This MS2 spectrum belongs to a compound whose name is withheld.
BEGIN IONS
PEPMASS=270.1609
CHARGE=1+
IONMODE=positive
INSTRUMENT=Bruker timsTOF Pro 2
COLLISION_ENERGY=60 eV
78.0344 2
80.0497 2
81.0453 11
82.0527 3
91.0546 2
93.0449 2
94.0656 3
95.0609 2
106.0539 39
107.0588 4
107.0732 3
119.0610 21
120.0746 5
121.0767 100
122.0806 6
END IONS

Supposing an [M+H]+ ion, M works out to 270.1609 - 1.0073 = 269.1536 Da.
Mass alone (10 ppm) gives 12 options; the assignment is C16H19N3O, error +3.0 ppm, RDBE 9.
What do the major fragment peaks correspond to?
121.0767 C7H9N2+, loss of C9H11NO
119.0610 C7H7N2+, loss of C9H13NO
106.0539 C6H6N2+, loss of C10H14NO
82.0527 C4H6N2+, loss of C12H14NO
81.0453 C4H5N2+, loss of C12H15NO
Here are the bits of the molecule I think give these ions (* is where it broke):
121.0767 *C1CCn2ccnc2C1
119.0610 *C1CCn2ccnc2C1
106.0539 *CCn1ccnc1C*
This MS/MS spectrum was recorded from Cc1ccc(N(C)C(=O)C2CCn3ccnc3C2)cc1, which has the formula C16H19N3O.
